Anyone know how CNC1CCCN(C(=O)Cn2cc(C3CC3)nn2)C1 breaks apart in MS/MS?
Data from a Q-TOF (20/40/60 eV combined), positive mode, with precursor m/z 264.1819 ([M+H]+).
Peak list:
84.081|100 [C5H10N+]
94.066|35 [C6H8N+]
115.124|23 [C6H15N2+]
122.061|13 [C7H8NO+]
125.108|12 [C7H13N2+]
155.119|18 [C8H15N2O+]
205.133|32
264.182|22 [C13H22N5O+]
Collision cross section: 247.7
